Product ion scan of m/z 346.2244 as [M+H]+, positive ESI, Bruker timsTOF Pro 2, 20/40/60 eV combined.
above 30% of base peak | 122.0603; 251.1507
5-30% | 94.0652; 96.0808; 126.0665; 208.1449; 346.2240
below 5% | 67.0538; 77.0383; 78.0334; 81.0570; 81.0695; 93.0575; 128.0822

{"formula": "C18H27N5O2", "smiles": "Cc1ccn(C)c1C(=O)NC1CCCCC1Cc1nn(C)c(=O)n1C"}
